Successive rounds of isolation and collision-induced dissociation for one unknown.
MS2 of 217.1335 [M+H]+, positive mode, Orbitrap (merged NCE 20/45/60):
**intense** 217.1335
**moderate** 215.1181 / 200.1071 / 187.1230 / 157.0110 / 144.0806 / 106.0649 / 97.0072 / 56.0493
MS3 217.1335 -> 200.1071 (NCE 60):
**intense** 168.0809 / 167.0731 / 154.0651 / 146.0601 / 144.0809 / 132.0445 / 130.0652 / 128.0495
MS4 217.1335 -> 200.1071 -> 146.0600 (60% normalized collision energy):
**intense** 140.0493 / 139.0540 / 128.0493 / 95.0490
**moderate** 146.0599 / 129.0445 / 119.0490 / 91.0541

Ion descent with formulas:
C13H17N2O+ -(H3N)-> C13H14NO+ -(C4H6)-> C9H8NO+
Question: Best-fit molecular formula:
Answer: C13H16N2O
Question: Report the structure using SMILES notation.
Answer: O=C1Nc2ccccc2CC12CCNCC2
